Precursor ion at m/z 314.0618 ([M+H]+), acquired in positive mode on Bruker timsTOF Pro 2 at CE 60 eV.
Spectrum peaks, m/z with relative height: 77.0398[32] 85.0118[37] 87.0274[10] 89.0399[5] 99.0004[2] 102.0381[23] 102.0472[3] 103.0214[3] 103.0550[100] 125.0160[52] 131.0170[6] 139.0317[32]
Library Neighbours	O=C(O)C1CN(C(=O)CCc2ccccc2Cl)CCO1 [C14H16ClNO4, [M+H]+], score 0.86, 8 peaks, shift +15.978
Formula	C14H16ClNO3S
Smiles	O=C(CCc1ccccc1Cl)NC1(C(=O)O)CCSC1
Name	3-[3-(2-chlorophenyl)propanamido]thiolane-3-carboxylic acid
